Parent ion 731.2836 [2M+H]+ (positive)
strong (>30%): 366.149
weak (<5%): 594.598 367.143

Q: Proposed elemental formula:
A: C20H19N3O4
Q: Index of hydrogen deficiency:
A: 13
Q: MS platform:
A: Bruker timsTOF Pro 2
Q: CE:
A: 40 eV
Q: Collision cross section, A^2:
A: 264.5
